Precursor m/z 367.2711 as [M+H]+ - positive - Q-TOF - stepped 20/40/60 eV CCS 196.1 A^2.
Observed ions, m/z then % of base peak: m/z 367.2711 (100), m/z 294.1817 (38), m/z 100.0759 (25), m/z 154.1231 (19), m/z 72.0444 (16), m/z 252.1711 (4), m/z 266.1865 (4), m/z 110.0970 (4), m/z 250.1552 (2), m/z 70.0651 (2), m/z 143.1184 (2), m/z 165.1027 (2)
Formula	C19H34N4O3
Smiles	CCN(CC)C(=O)N1CCN(C2CCCN(C3CCOCC3)C2=O)CC1
